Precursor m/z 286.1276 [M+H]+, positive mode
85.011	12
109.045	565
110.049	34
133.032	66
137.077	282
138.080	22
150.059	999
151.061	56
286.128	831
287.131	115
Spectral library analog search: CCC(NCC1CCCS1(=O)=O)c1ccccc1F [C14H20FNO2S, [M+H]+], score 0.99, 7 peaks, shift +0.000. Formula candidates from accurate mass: C14H20FNO2S (+1.6 ppm), C17H19NOS (+5.6 ppm), C9H15N7O4 (+6.2 ppm), C7H17F2N7OS (+7.0 ppm), C14H17F2NO3 (+9.4 ppm); 20 CHNOPSFCl formulas within 10 ppm. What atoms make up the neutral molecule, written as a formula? C14H20FNO2S. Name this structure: 2-({[1-(2-fluorophenyl)propan-2-yl]amino}methyl)-1lambda6-thiolane-1,1-dione. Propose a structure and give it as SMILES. CC(Cc1ccccc1F)NCC1CCCS1(=O)=O. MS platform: Bruker timsTOF Pro 2. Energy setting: 20 eV. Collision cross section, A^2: 161.9.
